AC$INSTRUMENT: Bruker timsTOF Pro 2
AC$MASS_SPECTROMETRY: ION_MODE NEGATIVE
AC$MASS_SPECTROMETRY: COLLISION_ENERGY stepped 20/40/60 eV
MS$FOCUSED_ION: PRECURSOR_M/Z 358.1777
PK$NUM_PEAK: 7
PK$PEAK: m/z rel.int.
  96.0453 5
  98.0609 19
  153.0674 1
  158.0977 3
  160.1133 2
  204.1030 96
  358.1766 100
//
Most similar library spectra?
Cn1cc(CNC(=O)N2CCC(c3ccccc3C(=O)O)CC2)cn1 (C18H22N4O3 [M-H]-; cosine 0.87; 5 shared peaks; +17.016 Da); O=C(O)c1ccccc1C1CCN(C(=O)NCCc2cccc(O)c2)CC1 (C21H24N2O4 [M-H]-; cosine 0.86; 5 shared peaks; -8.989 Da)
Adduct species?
[M-H]-
Possible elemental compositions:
C14H28F3N3O2S (-1.3 ppm), C19H25N3O4 (+1.3 ppm), C16H26FN3O5 (-1.9 ppm), C19H26ClN5 (-7.5 ppm); 49 CHNOPSFCl formulas within 10 ppm
Deduce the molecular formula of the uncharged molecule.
C19H25N3O4
Give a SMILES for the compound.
O=C(O)c1ccccc1C1CCN(C(=O)NCC2CCCNC2=O)CC1
